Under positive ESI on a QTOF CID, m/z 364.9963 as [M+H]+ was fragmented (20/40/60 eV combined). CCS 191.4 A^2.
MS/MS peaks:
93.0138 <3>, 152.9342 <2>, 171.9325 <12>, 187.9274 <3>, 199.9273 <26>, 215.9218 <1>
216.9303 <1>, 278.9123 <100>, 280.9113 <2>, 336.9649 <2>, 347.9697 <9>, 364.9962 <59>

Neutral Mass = 363.9893
Fragments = 347.9697 C12H12BrFNO3S+; 278.9123 C8H5BrFO3S+; 199.9273 C7H2BrFO+; 171.9325 C6H2BrF+
Neutral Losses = H3N (ammonia) to 347.9697
Formula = C12H14BrFN2O3S
Smiles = CS(=O)(=O)c1cc(Br)cc(C(=O)N2CCC(N)C2)c1F
